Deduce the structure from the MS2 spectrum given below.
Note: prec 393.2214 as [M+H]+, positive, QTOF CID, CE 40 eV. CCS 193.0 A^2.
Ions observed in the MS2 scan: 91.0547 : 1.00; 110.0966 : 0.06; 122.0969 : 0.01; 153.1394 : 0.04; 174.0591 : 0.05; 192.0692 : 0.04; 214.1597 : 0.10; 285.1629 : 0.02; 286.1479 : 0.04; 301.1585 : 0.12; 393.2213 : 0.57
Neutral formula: C21H32N2O3S. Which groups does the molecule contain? alcohol; tertiary amine; benzene ring; piperidine; pyrrolidine. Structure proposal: O=S1(=O)CCC(O)(CN2CCC3(CCN(Cc4ccccc4)CC3)C2)CC1. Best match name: 4-({8-benzyl-2,8-diazaspiro[4.5]decan-2-yl}methyl)-4-hydroxy-1lambda6-thiane-1,1-dione.
